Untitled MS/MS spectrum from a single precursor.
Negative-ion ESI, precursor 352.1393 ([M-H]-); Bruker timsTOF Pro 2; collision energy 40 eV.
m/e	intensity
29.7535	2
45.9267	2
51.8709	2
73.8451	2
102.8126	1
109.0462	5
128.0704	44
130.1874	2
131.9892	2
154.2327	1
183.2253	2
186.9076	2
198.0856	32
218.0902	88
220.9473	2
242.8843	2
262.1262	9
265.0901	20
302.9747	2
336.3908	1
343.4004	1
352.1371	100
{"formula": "C16H18F3N5O", "groups": "amide, piperidine, imidazole, pyrazole, trifluoromethyl", "smiles": "O=C(c1cc2n(n1)CCC2)N1CCCC(c2ncc(C(F)(F)F)[nH]2)C1", "name": "1-{4H,5H,6H-pyrrolo[1,2-b]pyrazole-2-carbonyl}-3-[5-(trifluoromethyl)-1H-imidazol-2-yl]piperidine"}
